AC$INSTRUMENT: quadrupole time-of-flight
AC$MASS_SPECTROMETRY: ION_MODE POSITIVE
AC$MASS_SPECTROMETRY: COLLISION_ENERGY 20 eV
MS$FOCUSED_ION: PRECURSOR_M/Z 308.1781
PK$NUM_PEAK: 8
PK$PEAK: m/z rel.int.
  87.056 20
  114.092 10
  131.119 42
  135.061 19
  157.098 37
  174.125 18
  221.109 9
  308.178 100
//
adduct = [M+H]+
formula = C16H22FN3O2
smiles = c1cc2c(cc1F)CCC2NC(=O)NCCN1CCOCC1
